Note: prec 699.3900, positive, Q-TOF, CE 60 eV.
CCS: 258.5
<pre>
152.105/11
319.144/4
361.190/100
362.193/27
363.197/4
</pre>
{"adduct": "[2M+Na]+", "formula": "C18H27FN2O3", "fragments": "361.190 C18H27FN2NaO3+, 152.105 C7H15NNaO+", "smiles": "C1CCOC1CN(CC)C(=O)NCc1ccc(OC(C)C)c(F)c1"}
